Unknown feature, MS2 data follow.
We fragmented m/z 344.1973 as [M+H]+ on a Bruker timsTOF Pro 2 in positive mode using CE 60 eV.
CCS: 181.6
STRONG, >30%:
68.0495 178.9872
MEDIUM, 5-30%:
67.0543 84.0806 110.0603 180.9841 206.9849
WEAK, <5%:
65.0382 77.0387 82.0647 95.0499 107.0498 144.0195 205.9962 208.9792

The [M+H]+ assignment implies a neutral mass of 344.1973 - 1.0073 = 343.1900 Da.
Elemental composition C19H25N3O3 (+1.3 ppm, RDBE 9), picked from 38 formulas within 10 ppm.
Formulas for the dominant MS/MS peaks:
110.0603 C6H8NO+, loss of C13H18N2O2
107.0498 C7H7O+, loss of C12H19N3O2
95.0499 C6H7O+, loss of C13H19N3O2
84.0806 C5H10N+, loss of C14H16N2O3
77.0387 C6H5+, loss of C13H21N3O3; phenyl
68.0495 C4H6N+, loss of C15H20N2O3
67.0543 C5H7+, loss of C14H19N3O3
Product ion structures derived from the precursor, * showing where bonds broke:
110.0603 *Cc1c(C)noc1C
107.0498 *C(*)Oc1ccccc1
95.0499 *Oc1ccccc1
84.0806 *NC1CCCC1*
Everything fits 3-[(3,5-dimethyl-1,2-oxazol-4-yl)methyl]-3-methyl-1-(2-phenoxycyclopentyl)urea, C19H25N3O3, SMILES O(c1ccccc1)C1CCCC1NC(=O)N(C)Cc1c(C)noc1C.
